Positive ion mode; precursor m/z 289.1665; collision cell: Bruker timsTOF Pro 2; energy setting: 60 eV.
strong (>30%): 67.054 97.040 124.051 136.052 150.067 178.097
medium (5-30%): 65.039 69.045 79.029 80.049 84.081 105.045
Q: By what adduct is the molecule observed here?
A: [M+H]+
Q: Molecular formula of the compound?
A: C15H20N4O2
Q: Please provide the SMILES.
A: O=c1[nH]ccnc1N1CCCC(NC(=O)C2CC=CC2)C1
Q: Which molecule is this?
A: N-[1-(3-oxo-3,4-dihydropyrazin-2-yl)piperidin-3-yl]cyclopent-3-ene-1-carboxamide
